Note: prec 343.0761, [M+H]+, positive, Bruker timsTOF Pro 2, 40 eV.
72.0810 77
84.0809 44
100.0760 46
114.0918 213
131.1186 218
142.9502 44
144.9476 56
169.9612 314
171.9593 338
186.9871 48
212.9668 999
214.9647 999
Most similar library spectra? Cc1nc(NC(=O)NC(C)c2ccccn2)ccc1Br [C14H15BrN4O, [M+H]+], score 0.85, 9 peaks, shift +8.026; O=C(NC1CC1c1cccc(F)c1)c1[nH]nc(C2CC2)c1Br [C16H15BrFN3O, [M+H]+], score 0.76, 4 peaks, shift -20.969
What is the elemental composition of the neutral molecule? C13H19BrN4O2
Q: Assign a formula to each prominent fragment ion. 212.9668 C7H6BrN2O+, 169.9612 C6H5BrN+, 131.1186 C6H15N2O+, 114.0918 C6H12NO+, 72.0810 C4H10N+
Rings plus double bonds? 6
Q: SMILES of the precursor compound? CNC(=O)C(C)(C)CNC(=O)Nc1ccc(Br)c(C)n1
